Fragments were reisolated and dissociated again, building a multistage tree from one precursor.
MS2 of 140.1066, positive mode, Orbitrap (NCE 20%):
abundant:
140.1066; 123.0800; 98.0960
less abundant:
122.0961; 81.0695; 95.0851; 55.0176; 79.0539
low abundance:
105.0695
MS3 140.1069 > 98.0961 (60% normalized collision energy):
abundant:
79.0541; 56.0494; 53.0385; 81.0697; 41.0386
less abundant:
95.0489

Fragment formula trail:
C8H14NO+ -(C2H2O)-> C6H12N+
Selected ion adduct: [M+H-H2O]+
Neutral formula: C8H15NO2
Translate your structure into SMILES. NCC1(CC(=O)O)CCCC1
Name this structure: Gababutin
